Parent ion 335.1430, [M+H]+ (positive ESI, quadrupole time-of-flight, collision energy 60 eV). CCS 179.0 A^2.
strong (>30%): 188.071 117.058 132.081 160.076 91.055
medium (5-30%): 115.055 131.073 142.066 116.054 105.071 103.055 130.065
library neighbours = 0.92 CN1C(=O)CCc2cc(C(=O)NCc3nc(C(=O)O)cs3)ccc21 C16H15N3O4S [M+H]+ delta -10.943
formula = C17H22N2O3S
fragments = 188.071 C11H10NO2+; 160.076 C10H10NO+; 132.081 C9H10N+; 117.058 C8H7N+; 91.055 C7H7+
smiles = CC1CN(C(=O)c2ccc3c(c2)CCC(=O)N3C)CCS(=O)C1
